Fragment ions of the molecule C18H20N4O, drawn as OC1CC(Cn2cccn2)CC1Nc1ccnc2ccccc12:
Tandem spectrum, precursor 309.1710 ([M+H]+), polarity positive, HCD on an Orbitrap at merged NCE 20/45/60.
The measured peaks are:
69.0447 21
79.0542 19
145.0761 69
157.0762 11
165.1026 7
223.1235 11
241.1341 24
309.1713 100
